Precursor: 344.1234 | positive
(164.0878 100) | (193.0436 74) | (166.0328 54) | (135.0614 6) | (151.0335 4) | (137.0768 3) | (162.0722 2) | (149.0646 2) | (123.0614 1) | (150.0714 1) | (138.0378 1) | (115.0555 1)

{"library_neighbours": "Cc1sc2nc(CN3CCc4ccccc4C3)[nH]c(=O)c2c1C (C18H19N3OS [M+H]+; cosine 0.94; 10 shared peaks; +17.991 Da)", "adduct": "[M+H]+", "formula": "C18H18FN3OS", "groups": "tertiary amine, benzene ring, thiophene, pyrimidine, aryl fluoride", "name": "2-[(7-fluoro-1,2,3,4-tetrahydroisoquinolin-2-yl)methyl]-5,6-dimethyl-3H,4H-thieno[2,3-d]pyrimidin-4-one", "smiles": "Cc1sc2nc(CN3CCc4ccc(F)cc4C3)[nH]c(=O)c2c1C", "instrument": "Bruker timsTOF Pro 2", "collision_energy": "40 eV", "ccs": "182.8"}
